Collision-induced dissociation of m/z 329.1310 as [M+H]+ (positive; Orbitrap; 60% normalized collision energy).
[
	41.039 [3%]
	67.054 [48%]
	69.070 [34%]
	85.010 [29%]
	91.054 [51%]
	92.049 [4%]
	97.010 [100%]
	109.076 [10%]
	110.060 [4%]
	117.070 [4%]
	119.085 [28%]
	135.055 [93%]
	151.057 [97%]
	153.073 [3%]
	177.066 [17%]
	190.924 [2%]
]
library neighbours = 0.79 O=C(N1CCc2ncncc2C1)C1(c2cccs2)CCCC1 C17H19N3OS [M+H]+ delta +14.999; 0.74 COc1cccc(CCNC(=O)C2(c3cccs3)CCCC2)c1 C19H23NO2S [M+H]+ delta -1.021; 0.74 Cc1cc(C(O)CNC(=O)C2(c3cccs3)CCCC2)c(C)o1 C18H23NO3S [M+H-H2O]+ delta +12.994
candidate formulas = C15H18F2N2O4 (+0.8 ppm), C18H20N2O2S (-2.5 ppm), C16H19F3N2S (+4.9 ppm); 32 CHNOPSFCl formulas within 5 ppm
formula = C18H20N2O2S
fragments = 151.057 C9H11S+; 135.055 C7H7N2O+; 97.010 C5H5S+
smiles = CC(=O)Nc1cccc(NC(=O)C2(c3cccs3)CCCC2)c1
